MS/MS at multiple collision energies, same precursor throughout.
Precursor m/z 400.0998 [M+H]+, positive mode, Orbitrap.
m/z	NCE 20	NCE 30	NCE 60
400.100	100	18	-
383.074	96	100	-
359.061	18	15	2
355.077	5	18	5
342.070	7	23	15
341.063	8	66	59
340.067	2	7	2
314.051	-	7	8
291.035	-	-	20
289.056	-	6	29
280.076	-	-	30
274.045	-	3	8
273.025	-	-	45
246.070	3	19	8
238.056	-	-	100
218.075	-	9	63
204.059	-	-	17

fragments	383.074 C19H16ClN4OS+; 355.077 C18H16ClN4S+; 341.063 C17H14ClN4S+; 289.056 C15H14ClN2S+; 273.025 C14H10ClN2S+; 246.070 C12H12N3OS+; 218.075 C11H12N3S+; 204.059 C10H10N3S+
formula	C19H18ClN5OS
smiles	Cc1sc2c(c1C)C(c1ccc(Cl)cc1)=NC(CC(N)=O)c1nnc(C)n1-2
